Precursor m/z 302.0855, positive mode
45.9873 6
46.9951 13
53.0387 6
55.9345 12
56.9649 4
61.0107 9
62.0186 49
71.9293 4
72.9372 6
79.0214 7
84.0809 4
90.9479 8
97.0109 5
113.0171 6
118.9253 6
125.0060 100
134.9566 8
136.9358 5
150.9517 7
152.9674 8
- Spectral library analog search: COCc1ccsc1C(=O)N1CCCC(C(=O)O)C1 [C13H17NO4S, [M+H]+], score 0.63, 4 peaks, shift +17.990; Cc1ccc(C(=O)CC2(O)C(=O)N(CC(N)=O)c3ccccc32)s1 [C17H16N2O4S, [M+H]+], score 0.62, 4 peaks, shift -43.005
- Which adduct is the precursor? [M+H]+
- Neutral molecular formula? C16H15NO3S
- Instrument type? Orbitrap ID-X
- Collision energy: NCE 60
